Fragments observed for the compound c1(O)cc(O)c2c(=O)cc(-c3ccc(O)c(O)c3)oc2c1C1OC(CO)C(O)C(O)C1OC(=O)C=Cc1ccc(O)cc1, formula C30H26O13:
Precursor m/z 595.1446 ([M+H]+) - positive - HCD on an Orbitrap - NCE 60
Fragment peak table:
|peak_mz|RelativeIntensity|
|:---|:---|
|91.0542|210|
|119.0492|442|
|147.0441|1000|
|299.0552|376|
|300.0630|120|
|311.0552|138|
|313.0709|76|
|329.0656|527|
